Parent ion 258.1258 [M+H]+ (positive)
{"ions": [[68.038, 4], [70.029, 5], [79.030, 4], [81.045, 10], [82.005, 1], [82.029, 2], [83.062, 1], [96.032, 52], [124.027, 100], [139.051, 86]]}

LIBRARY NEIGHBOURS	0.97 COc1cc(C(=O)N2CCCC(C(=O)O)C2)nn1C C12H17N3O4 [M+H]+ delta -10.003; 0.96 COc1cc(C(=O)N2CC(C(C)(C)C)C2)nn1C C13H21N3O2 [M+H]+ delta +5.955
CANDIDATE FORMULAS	C8H17F2N3O4 (-0.7 ppm), C11H16FN3O3 (+3.7 ppm), C8H21Cl2N5 (+4.4 ppm); 17 CHNOPSFCl formulas within 10 ppm
FORMULA	C11H16FN3O3
FRAGMENTS	139.051 C6H7N2O2+, 70.029 C3H4NO+, 68.038 C3H4N2+
SMILES	c1(C(=O)N2CCOC(CF)C2)cc(OC)n(C)n1
INSTRUMENT	Bruker timsTOF Pro 2
COLLISION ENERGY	60 eV
CCS	153.9
